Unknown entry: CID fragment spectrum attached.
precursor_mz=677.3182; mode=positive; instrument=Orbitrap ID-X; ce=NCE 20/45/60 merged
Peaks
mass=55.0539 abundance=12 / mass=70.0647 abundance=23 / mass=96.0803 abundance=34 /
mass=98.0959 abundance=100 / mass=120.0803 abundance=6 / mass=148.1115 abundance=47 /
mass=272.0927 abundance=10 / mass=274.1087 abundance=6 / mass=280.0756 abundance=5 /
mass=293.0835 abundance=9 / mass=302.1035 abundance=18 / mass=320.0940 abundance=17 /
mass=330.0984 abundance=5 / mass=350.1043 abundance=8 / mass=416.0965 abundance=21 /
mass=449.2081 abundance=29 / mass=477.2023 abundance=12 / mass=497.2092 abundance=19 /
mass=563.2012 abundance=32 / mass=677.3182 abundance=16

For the [M+H]+ case the neutral comes to 677.3182 - 1.0073 = 676.3109 Da.
Tolerance 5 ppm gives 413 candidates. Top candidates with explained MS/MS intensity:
C36H44N4O9 +0.1 ppm, 95%
C38H41FN8OS +0.2 ppm, 92%
C40H44F4N2OS -0.2 ppm, 92%
C35H50FN2O6PS -0.3 ppm, 91%
C35H39F3N8O3 +1.8 ppm, 100%
The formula C35H39F3N8O3 best accounts for the observed fragments, at +1.8 ppm and RDBE 19.
Assign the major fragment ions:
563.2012 C29H26F3N6O3+, loss of C6H14N2
497.2092 C28H26FN6O2+, loss of C7H14F2N2O
449.2081 C27H25N6O+, loss of C8H15F3N2O2
416.0965 C19H13F3N5O3+, loss of C16H27N3
148.1115 C10H14N+, loss of C25H26F3N7O3
98.0959 C6H12N+, loss of C29H28F3N7O3
96.0803 C6H10N+, loss of C29H30F3N7O3
70.0647 C4H8N+, loss of C31H32F3N7O3
55.0539 C4H7+, loss of C31H33F3N8O3
Here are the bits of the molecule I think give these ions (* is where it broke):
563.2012 *C(=O)c1ccc(Nc2ncc3c(n2)-c2c(c(C(=O)Nc4c(CC)cccc4CC)nn2C)CC3)c(OC(F)(F)F)c1
449.2081 *c1ccc(Nc2ncc3c(n2)-c2c(c(C(=O)Nc4c(CC)cccc4CC)nn2C)CC3)c(*)c1
416.0965 *C(=O)c1ccc(Nc2ncc3c(n2)-c2c(c(C(*)=O)nn2C)CC3)c(OC(F)(F)F)c1
148.1115 *Nc1c(CC)cccc1CC
Solution: NMS-P715 (C35H39F3N8O3), SMILES CCc1cccc(CC)c1NC(=O)c1nn(C)c2c1CCc1cnc(Nc3ccc(C(=O)NC4CCN(C)CC4)cc3OC(F)(F)F)nc1-2.
